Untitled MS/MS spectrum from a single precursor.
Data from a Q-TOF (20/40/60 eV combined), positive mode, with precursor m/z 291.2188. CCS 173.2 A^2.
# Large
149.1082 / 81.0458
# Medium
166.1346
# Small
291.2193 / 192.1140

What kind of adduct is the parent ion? [M+H]+
Which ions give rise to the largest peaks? 192.1140 C10H14N3O+; 166.1346 C9H16N3+; 149.1082 C9H13N2+; 81.0458 C4H5N2+
Which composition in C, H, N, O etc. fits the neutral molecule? C16H26N4O
Rings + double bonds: 6
Substructures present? urea; pyrazole
Can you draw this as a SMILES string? c1(CNC(=O)NC(CC)CC=C)ccn(C2CCCC2)n1
